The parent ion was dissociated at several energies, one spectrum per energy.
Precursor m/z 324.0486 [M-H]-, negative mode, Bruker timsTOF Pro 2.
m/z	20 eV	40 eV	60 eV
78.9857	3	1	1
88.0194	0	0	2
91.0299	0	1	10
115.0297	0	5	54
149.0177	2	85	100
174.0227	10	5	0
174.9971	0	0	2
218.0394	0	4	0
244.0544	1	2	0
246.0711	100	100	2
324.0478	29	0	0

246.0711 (C12H12N3OS-) rules the low-energy spectrum, and 149.0177 (C7H5N2S-) rules the high-energy one.
Q: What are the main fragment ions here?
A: 246.0711 C12H12N3OS-, 174.0227 C6H8NO3S-, 149.0177 C7H5N2S-
Q: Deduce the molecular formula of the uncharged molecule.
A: C13H15N3O3S2
Q: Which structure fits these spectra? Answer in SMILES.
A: CS(=O)(=O)N1CCCC1C(=O)Nc1ccc2ncsc2c1
